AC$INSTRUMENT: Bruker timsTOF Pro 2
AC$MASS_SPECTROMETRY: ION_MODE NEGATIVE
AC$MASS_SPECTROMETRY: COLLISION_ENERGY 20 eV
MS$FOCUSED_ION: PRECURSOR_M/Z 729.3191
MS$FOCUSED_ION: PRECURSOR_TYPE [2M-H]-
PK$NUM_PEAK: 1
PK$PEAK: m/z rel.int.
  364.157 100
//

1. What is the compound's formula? C22H23NO4
2. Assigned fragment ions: 364.157 C22H22NO4-
